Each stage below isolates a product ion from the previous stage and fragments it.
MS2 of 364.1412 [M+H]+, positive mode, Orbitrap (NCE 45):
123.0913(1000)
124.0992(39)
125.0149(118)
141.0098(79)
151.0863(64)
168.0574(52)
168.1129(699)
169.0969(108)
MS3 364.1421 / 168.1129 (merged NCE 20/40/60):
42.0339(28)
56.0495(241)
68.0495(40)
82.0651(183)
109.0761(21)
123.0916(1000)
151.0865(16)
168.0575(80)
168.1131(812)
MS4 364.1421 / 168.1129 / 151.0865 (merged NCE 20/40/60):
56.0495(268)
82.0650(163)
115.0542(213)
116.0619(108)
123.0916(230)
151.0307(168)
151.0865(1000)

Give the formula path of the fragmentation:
C18H23ClN3O3+, minus C10H9ClO2 gives C8H14N3O+, minus H3N gives C8H11N2O+
Question: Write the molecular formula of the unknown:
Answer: C18H22ClN3O3
Question: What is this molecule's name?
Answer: 2-(4-chlorophenyl)-2-[2-(1,3,5-trimethyl-1H-pyrazol-4-yl)acetamido]butanoic acid
Question: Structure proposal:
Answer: O=C(O)C(CC)(NC(=O)Cc1c(C)nn(C)c1C)c1ccc(Cl)cc1
